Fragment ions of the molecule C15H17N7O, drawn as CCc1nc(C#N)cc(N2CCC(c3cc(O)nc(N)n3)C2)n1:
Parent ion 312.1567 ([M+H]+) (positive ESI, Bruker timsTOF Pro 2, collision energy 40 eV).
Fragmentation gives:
over 30%: m/z 122.0607, 225.1140, 164.0825, 253.1090, 161.0827, 152.0824, 312.1572, 295.1298
5 to 30%: m/z 147.0558, 110.0605, 227.1275, 132.0561, 149.0827, 94.0652, 136.0879, 269.1505, 201.1141
CCS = 179.0
